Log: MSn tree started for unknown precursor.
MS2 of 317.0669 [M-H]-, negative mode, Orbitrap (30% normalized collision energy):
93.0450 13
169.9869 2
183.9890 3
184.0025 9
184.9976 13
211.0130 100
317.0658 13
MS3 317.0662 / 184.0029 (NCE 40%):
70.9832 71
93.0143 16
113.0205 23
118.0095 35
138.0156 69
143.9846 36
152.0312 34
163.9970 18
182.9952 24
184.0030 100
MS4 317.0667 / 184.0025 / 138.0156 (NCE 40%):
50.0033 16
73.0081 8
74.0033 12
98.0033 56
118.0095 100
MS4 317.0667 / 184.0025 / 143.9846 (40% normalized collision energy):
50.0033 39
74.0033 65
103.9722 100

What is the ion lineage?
C15H11F2N4S-, minus C7H7N3 gives C8H4F2NS-, minus CH2S gives C7H2F2N-
C15H11F2N4S-, minus C7H7N3 gives C8H4F2NS-, minus C2H2N gives C6H2F2S-
formula	C15H12F2N4S
smiles	Fc1cc(F)c2nc(NC3CN(c4ccccn4)C3)sc2c1
name	4,6-difluoro-N-[1-(pyridin-2-yl)azetidin-3-yl]-1,3-benzothiazol-2-amine
